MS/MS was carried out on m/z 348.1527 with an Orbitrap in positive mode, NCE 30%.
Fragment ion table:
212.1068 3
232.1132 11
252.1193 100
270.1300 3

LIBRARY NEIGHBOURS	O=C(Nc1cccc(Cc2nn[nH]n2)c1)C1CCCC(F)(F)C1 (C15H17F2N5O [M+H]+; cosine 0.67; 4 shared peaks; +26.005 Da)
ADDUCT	[M+H]+
NEUTRAL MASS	347.1445
FORMULA	C18H19F2N3O2
FRAGMENTS	252.1193 C14H16F2NO+, 232.1132 C14H15FNO+
SMILES	O=C(Nc1cccc(Cn2cccnc2=O)c1)C1CCCC(F)(F)C1
